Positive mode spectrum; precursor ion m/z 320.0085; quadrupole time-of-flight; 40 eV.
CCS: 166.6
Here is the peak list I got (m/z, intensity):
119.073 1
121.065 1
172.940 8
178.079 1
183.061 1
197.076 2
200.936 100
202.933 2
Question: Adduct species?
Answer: [M+H-H2O]+
Question: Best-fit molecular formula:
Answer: C15H13BrFNO2
Question: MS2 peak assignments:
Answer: 200.936 C7H3BrFO+, 172.940 C6H3BrF+
Question: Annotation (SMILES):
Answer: O=C(NCc1cccc(CO)c1)c1c(F)cccc1Br
